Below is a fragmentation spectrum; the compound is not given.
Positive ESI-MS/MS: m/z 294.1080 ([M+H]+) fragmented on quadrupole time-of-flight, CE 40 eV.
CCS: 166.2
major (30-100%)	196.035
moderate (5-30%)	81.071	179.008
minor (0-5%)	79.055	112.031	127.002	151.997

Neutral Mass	293.0998
Precursor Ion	C14H17FN3OS+
Formula	C14H16FN3OS
Smiles	C1C(CO)CCC1Nc1ncc(F)c(-c2ccsc2)n1
